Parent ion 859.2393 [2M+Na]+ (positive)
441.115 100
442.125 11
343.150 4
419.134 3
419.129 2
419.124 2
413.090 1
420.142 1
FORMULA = C20H17F3N4O3
INSTRUMENT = Bruker timsTOF Pro 2
COLLISION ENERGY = 20 eV
